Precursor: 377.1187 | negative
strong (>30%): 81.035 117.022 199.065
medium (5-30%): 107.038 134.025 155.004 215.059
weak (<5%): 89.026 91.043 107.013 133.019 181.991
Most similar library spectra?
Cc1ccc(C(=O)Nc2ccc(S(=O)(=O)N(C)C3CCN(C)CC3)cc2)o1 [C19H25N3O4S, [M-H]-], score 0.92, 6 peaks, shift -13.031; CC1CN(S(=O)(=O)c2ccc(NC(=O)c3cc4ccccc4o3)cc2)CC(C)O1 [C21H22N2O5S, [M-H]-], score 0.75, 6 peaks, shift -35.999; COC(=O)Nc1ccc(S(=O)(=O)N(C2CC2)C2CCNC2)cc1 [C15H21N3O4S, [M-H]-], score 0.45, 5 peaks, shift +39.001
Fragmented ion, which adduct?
[M-H]-
Give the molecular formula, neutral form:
C18H22N2O5S
Interpret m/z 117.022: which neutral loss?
C11H18NO4S
Enter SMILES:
Cc1ccc(C(=O)Nc2ccc(S(=O)(=O)N3CC(C)OC(C)C3)cc2)o1
MS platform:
Bruker timsTOF Pro 2
CE:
60 eV
CCS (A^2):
199.1
